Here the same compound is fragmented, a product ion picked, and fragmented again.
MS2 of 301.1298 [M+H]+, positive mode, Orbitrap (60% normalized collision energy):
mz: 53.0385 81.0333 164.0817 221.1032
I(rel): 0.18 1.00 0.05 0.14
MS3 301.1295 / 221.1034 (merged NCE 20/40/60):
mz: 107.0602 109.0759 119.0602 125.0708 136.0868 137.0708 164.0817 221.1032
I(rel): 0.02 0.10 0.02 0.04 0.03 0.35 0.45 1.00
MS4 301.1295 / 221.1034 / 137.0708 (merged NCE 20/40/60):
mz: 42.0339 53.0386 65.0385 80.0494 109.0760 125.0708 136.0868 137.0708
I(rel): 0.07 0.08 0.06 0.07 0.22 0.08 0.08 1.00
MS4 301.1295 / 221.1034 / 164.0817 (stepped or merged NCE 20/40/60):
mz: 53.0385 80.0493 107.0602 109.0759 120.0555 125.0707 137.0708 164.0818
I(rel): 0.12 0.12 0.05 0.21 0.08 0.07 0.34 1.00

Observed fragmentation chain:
C15H17N4O3+, minus C5H4O gives C10H13N4O2+, minus C2H3NO gives C8H10N3O+
- What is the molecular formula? C15H16N4O3
- Molecular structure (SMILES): c1ccc(CNc2c(C)cnc3c2c(=O)n(C)c(=O)n3C)o1
